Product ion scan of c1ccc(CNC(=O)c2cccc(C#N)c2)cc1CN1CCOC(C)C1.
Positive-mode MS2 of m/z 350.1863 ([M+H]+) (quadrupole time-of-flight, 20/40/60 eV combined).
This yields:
91.055 2 C7H7+
100.076 3 C5H10NO+
102.034 32 C7H4N+
119.073 8 C8H9N+
121.065 7
130.029 100 C8H4NO+
249.102 51 C16H13N2O+
350.187 78 C21H24N3O2+
CCS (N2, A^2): 183.9
